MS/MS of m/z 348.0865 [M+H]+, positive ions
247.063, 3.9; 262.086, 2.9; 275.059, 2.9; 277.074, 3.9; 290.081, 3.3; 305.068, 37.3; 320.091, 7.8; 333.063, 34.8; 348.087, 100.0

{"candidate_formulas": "C8H20Cl2N7O2P (-0.3 ppm), C20H13NO5 (-0.4 ppm), C9H18FN3O8S (-1.8 ppm), C13H19ClN3O4P (-2.7 ppm), C9H16ClF2N5O5 (-4.5 ppm); 47 CHNOPSFCl formulas within 5 ppm", "formula": "C20H13NO5", "neutral_losses": "CH3 (a methyl radical) to 333.063, CO (carbon monoxide) to 320.091", "class": "Organoheterocyclic compounds / Quinolines and derivatives", "np_class": "Alkaloids; Tyrosine alkaloids; Isoquinoline alkaloids", "name": "Hydroxysanguinarine", "smiles": "Cn1c(=O)c2c3c(ccc2c2ccc4cc5c(cc4c21)OCO5)OCO3", "main_family": "Papaveraceae", "instrument": "Orbitrap ID-X", "collision_energy": "stepped or merged NCE 20/45/60"}
